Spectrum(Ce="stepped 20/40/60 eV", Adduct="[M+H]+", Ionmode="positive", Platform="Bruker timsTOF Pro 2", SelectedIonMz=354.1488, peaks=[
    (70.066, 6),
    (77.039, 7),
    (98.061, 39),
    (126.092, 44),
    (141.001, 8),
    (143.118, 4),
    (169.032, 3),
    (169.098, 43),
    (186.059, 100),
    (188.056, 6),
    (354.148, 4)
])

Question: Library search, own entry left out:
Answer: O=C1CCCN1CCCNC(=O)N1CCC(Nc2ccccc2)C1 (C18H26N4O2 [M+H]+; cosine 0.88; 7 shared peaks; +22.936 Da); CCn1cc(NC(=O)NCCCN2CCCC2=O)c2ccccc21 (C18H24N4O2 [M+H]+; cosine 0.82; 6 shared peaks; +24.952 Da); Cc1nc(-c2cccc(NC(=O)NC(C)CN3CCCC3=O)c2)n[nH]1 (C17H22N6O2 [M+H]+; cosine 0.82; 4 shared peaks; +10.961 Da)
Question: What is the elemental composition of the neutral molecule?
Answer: C16H23N3O4S
Question: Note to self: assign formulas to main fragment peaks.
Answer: 186.059 C8H12NO2S+; 169.098 C8H13N2O2+; 143.118 C7H15N2O+; 141.001 C6H5O2S+; 126.092 C7H12NO+; 98.061 C5H8NO+; 77.039 C6H5+; 70.066 C4H8N+
Question: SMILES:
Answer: O=C(NCCCN1CCCC1=O)NCCS(=O)(=O)c1ccccc1
